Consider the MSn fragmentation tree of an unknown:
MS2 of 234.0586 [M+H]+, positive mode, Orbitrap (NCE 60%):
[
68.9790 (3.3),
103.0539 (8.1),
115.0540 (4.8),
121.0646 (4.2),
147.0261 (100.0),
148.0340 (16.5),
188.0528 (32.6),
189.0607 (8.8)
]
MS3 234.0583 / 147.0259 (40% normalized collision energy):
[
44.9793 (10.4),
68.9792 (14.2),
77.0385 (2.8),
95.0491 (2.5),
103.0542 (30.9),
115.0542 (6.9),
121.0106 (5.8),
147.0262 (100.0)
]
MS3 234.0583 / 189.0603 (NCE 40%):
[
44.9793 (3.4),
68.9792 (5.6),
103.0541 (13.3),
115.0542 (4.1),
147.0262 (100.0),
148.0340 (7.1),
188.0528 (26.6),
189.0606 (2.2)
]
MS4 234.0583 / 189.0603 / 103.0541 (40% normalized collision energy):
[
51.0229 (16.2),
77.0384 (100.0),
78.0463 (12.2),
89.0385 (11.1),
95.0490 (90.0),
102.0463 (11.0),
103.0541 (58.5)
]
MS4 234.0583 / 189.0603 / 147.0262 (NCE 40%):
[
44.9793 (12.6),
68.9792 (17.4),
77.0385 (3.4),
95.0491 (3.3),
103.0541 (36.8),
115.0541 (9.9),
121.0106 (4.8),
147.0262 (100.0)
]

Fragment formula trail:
C12H12NO2S+, minus CHO2 gives C11H11NS+, minus C3H4NS gives C8H7+
C12H12NO2S+, minus CHO2 gives C11H11NS+, minus C2H4N gives C9H7S+
Q: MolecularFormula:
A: C12H11NO2S
Q: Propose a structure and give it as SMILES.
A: Cc1nc(-c2ccc(CC(=O)O)cc2)cs1
